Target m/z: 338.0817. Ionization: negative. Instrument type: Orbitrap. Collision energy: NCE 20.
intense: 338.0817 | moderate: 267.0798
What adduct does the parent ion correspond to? [M-H]-. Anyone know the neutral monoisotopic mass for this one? 339.0889. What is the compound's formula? C14H17N3O5S. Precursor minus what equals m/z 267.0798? C2HNO2. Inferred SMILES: CN(C)S(=O)(=O)c1ccc(C(=O)NC2CCC(=O)NC2=O)cc1.
